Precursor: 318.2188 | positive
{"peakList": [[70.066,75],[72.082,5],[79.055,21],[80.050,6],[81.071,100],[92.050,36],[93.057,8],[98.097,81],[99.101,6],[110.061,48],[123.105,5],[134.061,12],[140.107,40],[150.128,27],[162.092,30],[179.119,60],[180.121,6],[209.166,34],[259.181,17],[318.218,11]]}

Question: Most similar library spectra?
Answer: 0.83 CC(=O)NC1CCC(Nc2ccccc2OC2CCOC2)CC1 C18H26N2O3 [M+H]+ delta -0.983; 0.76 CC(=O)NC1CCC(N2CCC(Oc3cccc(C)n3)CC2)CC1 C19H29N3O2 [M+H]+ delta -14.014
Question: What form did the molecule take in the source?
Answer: [M+H]+
Question: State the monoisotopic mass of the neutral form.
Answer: 317.2103
Question: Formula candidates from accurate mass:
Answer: C11H27N9S (+1.6 ppm), C18H27N3O2 (+3.8 ppm), C13H28ClN7 (+6.5 ppm), C13H27F4N3O (+7.9 ppm), C15H28F5N (-8.4 ppm); 13 CHNOPSFCl formulas within 10 ppm
Question: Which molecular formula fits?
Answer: C18H27N3O2
Question: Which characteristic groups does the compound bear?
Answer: amide, secondary amine, pyridine
Question: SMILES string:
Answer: c1cc(C2OCCCC2NC2CCC(NC(C)=O)CC2)ccn1
Question: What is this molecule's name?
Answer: N-(4-{[(2R,3S)-2-(pyridin-4-yl)oxan-3-yl]amino}cyclohexyl)acetamide
Question: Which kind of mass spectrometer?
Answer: Bruker timsTOF Pro 2
Question: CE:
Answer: 40 eV
